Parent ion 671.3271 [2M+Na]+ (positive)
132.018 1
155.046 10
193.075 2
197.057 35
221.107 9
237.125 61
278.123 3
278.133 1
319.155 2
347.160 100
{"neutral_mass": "324.1699", "formula": "C17H20N6O", "precursor_ion": "C34H40N12NaO2+", "groups": "amide, benzene ring, imidazole", "smiles": "O=C(Cn1ccnn1)Nc1nc2ccccc2n1C1CCCCC1", "instrument": "Bruker timsTOF Pro 2", "collision_energy": "60 eV", "ccs": "273.5"}
